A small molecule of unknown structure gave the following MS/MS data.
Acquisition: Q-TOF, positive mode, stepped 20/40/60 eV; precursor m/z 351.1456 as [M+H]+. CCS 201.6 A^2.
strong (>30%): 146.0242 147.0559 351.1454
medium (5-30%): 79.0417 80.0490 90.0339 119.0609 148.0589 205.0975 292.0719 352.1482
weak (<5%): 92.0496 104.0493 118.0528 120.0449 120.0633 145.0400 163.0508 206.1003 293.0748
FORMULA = C19H18N4O3
SMILES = c1cc(-c2cc(C(=O)Nc3ccccc3C(=O)NCCC)no2)ccn1
